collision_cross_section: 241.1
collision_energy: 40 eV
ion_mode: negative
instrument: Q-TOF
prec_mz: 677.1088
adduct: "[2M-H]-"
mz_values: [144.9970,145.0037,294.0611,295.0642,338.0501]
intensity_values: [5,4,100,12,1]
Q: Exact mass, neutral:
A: 339.0577
Q: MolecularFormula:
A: C15H14FNO5S
Q: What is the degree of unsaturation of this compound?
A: 9
Q: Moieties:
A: carboxylic acid, sulfonamide, benzene ring, furan, aryl fluoride
Q: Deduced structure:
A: Cc1oc(C(=O)O)cc1S(=O)(=O)N1CCC1c1ccc(F)cc1
Q: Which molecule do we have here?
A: 4-{[2-(4-fluorophenyl)azetidin-1-yl]sulfonyl}-5-methylfuran-2-carboxylic acid
